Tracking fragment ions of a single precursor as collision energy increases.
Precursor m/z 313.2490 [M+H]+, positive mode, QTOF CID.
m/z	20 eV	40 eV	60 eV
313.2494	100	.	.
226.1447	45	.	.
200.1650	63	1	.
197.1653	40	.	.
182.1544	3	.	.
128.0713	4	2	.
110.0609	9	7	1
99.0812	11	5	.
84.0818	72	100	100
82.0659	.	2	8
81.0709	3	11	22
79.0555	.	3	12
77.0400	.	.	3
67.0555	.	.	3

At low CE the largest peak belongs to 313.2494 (C17H33N2O3+); by high CE, 84.0818 (C5H10N+) is largest.
1. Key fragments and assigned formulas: 226.1447 C12H20NO3+, 200.1650 C11H22NO2+, 197.1653 C11H21N2O+, 99.0812 C6H11O+, 84.0818 C5H10N+, 81.0709 C6H9+, 79.0555 C6H7+
2. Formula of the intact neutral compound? C17H32N2O3
3. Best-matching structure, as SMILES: CCC(CC)NC(=O)N1CCC(OCC2CCCCO2)CC1
